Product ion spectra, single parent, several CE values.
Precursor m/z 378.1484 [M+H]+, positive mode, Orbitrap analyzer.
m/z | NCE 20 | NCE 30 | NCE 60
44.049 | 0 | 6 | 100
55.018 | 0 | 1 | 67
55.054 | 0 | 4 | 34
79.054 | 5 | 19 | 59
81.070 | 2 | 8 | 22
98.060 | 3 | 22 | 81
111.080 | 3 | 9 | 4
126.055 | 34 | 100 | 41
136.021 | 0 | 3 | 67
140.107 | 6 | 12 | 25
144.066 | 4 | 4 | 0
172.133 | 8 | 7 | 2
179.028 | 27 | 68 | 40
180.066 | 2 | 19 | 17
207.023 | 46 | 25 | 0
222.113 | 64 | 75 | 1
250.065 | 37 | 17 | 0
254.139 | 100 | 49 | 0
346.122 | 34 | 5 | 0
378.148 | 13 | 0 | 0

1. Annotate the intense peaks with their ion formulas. 346.122 C17H20N3O3S+, 250.065 C11H12N3O2S+, 207.023 C9H7N2O2S+, 180.066 C9H10NO3+, 179.028 C8H7N2OS+, 140.107 C8H14NO+, 126.055 C6H8NO2+, 98.060 C5H8NO+
2. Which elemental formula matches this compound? C18H23N3O4S
3. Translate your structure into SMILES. COC1CCC2OCCN(C(=O)CCc3nc(-c4cccs4)no3)C2C1
